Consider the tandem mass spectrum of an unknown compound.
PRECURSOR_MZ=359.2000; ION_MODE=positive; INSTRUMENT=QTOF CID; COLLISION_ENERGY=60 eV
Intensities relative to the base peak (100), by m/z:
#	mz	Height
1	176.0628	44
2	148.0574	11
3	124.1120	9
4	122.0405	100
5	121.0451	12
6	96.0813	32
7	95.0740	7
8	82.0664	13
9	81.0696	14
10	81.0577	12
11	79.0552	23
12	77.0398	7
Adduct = [M+H]+
Formula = C18H23FN6O
Smiles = CN1CCC2(CCN(C(=O)NCc3nc(-c4ccc(F)cc4)n[nH]3)C2)C1
